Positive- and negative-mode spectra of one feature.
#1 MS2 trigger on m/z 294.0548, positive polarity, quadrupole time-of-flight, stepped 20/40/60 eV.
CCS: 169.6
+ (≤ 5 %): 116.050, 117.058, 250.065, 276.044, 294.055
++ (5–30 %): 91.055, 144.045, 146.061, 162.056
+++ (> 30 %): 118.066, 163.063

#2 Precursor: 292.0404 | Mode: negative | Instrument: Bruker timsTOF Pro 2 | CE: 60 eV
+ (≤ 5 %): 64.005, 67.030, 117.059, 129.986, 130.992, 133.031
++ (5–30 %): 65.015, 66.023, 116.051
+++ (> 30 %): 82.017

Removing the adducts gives 293.0475 from 294.0548 as [M+H]+; 293.0477 from 292.0404 as [M-H]-.
1. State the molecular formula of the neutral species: C12H11N3O4S
2. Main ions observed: from the [M+H]+ precursor, 163.063 C9H9NO2+; 162.056 C9H8NO2+; 144.045 C9H6NO+; 118.066 C8H8N+; 91.055 C7H7+
3. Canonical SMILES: c12cc(C(=O)O)ccc1N(S(=O)(=O)c1cnc[nH]1)CC2
